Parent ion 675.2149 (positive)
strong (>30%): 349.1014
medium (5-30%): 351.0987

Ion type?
[2M+Na]+
What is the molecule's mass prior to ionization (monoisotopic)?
326.1123
What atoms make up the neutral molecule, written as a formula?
C15H22N2O2S2
Instrument:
Bruker timsTOF Pro 2
CE:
20 eV
CCS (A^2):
246.3
